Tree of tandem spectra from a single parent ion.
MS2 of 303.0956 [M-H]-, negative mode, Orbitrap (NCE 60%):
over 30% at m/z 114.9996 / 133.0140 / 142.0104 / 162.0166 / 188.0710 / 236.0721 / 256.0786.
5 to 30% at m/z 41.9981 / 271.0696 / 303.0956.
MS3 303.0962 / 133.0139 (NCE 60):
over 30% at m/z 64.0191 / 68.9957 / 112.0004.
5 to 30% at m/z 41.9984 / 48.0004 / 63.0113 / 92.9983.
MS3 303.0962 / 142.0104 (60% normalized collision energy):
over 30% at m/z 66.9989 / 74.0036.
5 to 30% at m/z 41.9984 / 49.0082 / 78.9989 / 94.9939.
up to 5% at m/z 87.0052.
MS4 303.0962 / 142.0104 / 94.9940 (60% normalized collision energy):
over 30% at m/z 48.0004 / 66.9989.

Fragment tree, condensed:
C13H14F3N2O3-, minus C8H12NO3 gives C5H2F3N-
{"formula": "C13H15F3N2O3", "smiles": "COC1CCN(C(=O)c2cc(C(F)(F)F)c[nH]c2=O)CC1"}
